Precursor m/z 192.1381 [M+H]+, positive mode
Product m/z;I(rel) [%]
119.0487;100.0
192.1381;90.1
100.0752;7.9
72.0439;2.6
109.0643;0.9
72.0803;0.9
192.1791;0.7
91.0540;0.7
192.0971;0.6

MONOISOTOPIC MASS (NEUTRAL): 191.1310
Assigned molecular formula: C12H17NO
Observed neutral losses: C4H11N (diethylamine) to 119.0487
What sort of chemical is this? Benzenoids > Benzene and substituted derivatives > Toluenes
List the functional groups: amide; benzene ring
What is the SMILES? CCN(CC)C(=O)c1cccc(C)c1
What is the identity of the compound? Diethyltoluamide
Which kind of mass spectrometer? Orbitrap ID-X
Collision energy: 20% (normalized)
